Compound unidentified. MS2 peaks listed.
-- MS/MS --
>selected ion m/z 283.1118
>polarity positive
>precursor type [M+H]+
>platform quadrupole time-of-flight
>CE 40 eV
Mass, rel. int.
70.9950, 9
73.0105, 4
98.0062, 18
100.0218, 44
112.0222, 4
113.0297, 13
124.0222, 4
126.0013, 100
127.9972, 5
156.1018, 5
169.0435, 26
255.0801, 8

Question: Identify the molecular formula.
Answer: C13H18N2O3S
Question: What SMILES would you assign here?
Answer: COC(=O)C(C)N(C(=O)c1scnc1C)C1CCC1
